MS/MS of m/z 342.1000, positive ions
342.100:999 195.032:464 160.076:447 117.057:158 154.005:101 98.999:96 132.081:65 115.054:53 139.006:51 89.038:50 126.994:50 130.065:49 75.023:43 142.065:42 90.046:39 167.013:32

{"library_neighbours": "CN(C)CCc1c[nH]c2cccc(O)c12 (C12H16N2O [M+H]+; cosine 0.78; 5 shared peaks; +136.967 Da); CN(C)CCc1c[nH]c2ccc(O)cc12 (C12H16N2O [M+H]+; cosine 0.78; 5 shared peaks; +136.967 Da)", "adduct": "[M+H]+", "neutral_mass": "341.0931", "candidate_formulas": "C16H12FN5O3 (+0.9 ppm), C13H21F2NO3S2 (-1.1 ppm), C18H16ClN3O2 (-1.1 ppm), C11H13ClFN9O (+3.4 ppm); 35 CHNOPSFCl formulas within 5 ppm", "formula": "C18H16ClN3O2", "precursor_ion": "C18H17ClN3O2+", "smiles": "O=c1cccc2n1CC1CC2CN(c2nc3ccc(Cl)cc3o2)C1", "instrument": "Orbitrap ID-X, MSn scans merged into one pseudo-MS2", "collision_energy": "NCE 20/40/60 merged"}
